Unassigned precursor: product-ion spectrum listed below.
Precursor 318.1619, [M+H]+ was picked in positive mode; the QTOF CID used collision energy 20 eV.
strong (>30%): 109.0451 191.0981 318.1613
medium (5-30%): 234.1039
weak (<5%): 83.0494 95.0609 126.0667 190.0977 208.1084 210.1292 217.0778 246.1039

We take [M+H]+, so the intact neutral weighs 318.1619 - 1.0073 = 317.1546 Da.
Elemental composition C17H20FN3O2 (+2.1 ppm, RDBE 9), picked from 29 formulas within 10 ppm.
Reading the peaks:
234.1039 C12H13FN3O+, loss of C5H8O
217.0778 C12H10FN2O+, loss of C5H11NO
126.0667 C5H8N3O+, loss of C12H13FO
109.0451 C7H6F+, loss of C10H15N3O2; fluorobenzyl
Fragmentation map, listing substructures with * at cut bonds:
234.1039 *N(Cc1ccc(F)cc1)C(=O)c1c[nH]c(C)n1
126.0667 *N(*)C(=O)c1c[nH]c(C)n1
109.0451 *Cc1ccc(F)cc1
This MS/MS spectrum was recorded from Cc1nc(C(=O)N(Cc2ccc(F)cc2)C2CCOCC2)c[nH]1, which has the formula C17H20FN3O2.
